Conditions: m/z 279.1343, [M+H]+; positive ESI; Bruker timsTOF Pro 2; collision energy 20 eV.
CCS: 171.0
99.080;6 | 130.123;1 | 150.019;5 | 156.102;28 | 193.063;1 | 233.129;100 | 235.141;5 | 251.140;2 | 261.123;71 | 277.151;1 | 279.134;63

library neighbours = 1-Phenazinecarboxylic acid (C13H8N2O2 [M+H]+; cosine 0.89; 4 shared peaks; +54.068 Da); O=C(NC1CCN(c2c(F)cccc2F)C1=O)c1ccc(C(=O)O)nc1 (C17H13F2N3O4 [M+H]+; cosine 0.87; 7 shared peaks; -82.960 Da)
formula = C14H18N2O4
rdbe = 7
groups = carboxylic acid, amide, pyridine
smiles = CN(CC1CCOCC1)C(=O)c1ccc(C(=O)O)nc1
name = 5-{methyl[(oxan-4-yl)methyl]carbamoyl}pyridine-2-carboxylic acid
